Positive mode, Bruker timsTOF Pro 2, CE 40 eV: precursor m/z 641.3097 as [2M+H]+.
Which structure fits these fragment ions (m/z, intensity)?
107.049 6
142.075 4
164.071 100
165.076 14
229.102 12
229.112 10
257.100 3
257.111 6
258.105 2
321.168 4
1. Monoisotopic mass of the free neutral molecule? 320.1525
2. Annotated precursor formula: C40H41N4O4+
3. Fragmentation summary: 229.102 C18H13+, 164.071 C9H10NO2+, 107.049 C7H7O+
4. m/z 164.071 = C9H10NO2+
5. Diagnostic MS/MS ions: 107.049 = hydroxybenzyl
6. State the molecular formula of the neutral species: C20H20N2O2
7. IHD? 12
8. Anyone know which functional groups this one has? amide; secondary amine; benzene ring
9. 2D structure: NC(=O)COc1ccc(CNCc2ccc3ccccc3c2)cc1
